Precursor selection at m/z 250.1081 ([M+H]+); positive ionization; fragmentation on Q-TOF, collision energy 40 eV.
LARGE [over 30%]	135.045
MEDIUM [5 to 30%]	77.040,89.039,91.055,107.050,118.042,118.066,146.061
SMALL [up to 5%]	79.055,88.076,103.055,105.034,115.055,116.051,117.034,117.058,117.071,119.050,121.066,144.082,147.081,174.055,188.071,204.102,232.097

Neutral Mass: 249.1001
Precursor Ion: C13H16NO4+
Fragments: 146.061 C9H8NO+, 135.045 C8H7O2+, 118.066 C8H8N+, 107.050 C7H7O+, 91.055 C7H7+
Diagnostic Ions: 91.055 = benzyl/tropylium, 77.040 = phenyl
Formula: C13H15NO4
Rdbe: 7
Groups: carboxylic acid; amide; methoxy; benzene ring
Smiles: O(C)C1CN(C(=O)Cc2cccc(C(=O)O)c2)C1
